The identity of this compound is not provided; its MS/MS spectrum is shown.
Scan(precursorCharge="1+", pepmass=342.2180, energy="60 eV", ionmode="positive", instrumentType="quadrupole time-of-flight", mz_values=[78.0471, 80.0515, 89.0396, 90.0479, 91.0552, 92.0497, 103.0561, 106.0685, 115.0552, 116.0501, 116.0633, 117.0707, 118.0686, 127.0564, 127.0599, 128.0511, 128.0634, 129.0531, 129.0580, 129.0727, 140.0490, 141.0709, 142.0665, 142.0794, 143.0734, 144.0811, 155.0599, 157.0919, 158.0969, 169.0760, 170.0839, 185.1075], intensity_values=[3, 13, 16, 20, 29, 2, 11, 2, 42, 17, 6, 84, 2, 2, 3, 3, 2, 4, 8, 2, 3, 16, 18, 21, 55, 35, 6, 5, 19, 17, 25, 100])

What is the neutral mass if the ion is [M+H]+? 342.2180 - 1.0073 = 341.2107 Da.
Accurate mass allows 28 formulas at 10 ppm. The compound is C20H27N3O2 (+1.2 ppm, 9 rings plus double bonds).
Fragment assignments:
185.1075 C12H13N2+, loss of C8H15NO2
170.0839 C11H10N2+, loss of C9H18NO2
144.0811 C10H10N+, loss of C10H18N2O2
143.0734 C10H9N+, loss of C10H19N2O2
117.0707 C9H9+, loss of C11H19N3O2
115.0552 C9H7+, loss of C11H21N3O2
91.0552 C7H7+, loss of C13H21N3O2; benzyl/tropylium
Structure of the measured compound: rac-(2R,3R,6S)-1-{[4-(3,5-dimethyl-1H-pyrazol-1-yl)phenyl]methyl}-2,6-dimethylpiperidine-3-carboxylic acid, C20H27N3O2, Cc1cc(C)n(-c2ccc(CN3C(C)CCC(C(=O)O)C3C)cc2)n1.
Exact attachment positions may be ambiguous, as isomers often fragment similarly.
